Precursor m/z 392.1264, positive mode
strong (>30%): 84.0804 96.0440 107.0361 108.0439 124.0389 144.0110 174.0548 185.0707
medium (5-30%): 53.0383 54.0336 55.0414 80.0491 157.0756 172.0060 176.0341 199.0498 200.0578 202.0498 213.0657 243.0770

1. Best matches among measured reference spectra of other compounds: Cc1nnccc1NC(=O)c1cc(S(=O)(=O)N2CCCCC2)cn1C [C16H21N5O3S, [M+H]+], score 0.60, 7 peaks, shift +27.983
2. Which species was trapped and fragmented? [M+H]+
3. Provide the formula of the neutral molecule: C18H21N3O5S
4. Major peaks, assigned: 185.0707 C11H9N2O+, 124.0389 C6H6NO2+, 107.0361 C6H5NO+
5. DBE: 10
6. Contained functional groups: amide, sulfonamide, benzene ring, piperidine
7. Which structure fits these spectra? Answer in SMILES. Cn1cc(S(=O)(=O)N2CCCCC2)cc1C(=O)Nc1ccc2c(c1)OCO2
8. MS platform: Orbitrap ID-X
9. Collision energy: 60% (normalized)
